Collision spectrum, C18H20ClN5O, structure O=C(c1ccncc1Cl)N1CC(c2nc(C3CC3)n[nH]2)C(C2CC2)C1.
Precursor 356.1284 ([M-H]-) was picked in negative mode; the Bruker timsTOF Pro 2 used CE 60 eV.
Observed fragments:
121.0643/100.0 C8H9O-, 188.1190/26.3 C11H14N3-, 171.0799/25.3, 172.0878/24.7 C10H10N3-, 186.1033/18.4 C11H12N3-, 147.0801/12.1, 146.0719/9.2 C8H8N3-, 134.0717/8.1 C7H8N3-, 147.0664/5.1 C7H7N4-, 185.0833/3.6 C10H9N4-, 90.0342/3.3 C6H4N-, 105.0465/3.1 C6H5N2-, 104.0508/3.1 C7H6N-, 160.0879/2.9 C9H10N3-, 186.0913/2.9 C12H12NO-, 175.0617/2.7 C8H7N4O-, 132.0558/2.6 C7H6N3-, 184.0860/2.4, 187.1009/2.3, 199.0990/2.2 C11H11N4-
